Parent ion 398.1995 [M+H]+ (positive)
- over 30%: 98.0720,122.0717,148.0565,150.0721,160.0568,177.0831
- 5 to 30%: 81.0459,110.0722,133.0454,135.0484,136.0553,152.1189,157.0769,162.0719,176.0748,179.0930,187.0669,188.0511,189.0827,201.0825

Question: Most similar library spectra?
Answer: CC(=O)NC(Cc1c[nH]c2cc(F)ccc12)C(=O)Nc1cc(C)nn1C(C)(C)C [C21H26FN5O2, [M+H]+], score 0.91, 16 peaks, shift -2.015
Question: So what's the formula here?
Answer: C21H24FN5O2
Question: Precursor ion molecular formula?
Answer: C21H25FN5O2+
Question: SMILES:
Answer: c1(C)cnn(CC2CC2)c1NC(=O)C(Cc1c[nH]c2cc(F)ccc12)NC(C)=O
Question: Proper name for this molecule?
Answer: N-[1-(cyclopropylmethyl)-4-methyl-1H-pyrazol-5-yl]-2-acetamido-3-(6-fluoro-1H-indol-3-yl)propanamide
Question: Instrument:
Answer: Bruker timsTOF Pro 2
Question: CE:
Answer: 60 eV
Question: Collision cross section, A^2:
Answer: 192.6
